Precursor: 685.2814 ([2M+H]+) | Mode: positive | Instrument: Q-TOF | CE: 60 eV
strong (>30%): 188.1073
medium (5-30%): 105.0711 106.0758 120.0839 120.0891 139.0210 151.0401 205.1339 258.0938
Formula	C19H19FN2O3
Rdbe	11
Groups	amide; lactam; phenol; benzene ring; aryl fluoride
Smiles	O=C(NCc1ccccc1CN1CCCC1=O)c1c(O)cccc1F
